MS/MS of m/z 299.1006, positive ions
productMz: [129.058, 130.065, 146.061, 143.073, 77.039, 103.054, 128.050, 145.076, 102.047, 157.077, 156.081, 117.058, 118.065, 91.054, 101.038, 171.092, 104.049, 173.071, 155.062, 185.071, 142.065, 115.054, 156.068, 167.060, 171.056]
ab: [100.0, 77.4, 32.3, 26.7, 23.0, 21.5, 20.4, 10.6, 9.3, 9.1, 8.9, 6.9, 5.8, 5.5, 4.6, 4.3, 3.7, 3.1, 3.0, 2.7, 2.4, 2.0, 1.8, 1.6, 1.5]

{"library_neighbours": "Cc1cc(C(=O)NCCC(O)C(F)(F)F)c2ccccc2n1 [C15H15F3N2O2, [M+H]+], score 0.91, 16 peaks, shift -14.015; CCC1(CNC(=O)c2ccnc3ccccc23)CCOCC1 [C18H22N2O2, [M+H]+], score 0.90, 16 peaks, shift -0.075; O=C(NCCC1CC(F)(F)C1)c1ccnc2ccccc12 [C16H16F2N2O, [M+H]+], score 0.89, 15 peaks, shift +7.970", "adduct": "[M+H]+", "neutral_mass": "298.0929", "formula": "C14H13F3N2O2", "diagnostic_ions": "77.039 = phenyl", "groups": "amide; alcohol; benzene ring; pyridine; trifluoromethyl", "name": "N-(4,4,4-trifluoro-3-hydroxybutyl)quinoline-4-carboxamide", "smiles": "O=C(NCCC(O)C(F)(F)F)c1ccnc2ccccc12", "instrument": "Bruker timsTOF Pro 2", "collision_energy": "60 eV", "ccs": "166.6"}
